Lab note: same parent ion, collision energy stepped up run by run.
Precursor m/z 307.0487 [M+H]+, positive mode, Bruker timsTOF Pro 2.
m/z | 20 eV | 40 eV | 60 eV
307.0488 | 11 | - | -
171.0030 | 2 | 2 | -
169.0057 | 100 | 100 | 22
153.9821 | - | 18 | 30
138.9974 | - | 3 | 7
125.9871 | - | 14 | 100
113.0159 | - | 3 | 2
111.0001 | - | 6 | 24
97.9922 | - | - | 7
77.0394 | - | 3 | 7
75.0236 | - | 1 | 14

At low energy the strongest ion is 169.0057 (C8H6ClO2+), but at high energy 125.9871 (C6H3ClO+) outgrows it.
Q: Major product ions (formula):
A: 169.0057 C8H6ClO2+, 153.9821 C7H3ClO2+, 125.9871 C6H3ClO+, 111.0001 C6H4Cl+, 75.0236 C6H3+
Q: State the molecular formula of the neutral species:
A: C14H11ClN2O4
Q: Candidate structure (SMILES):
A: COc1cccc(Cl)c1C(=O)Nc1ccc([N+](=O)[O-])cc1
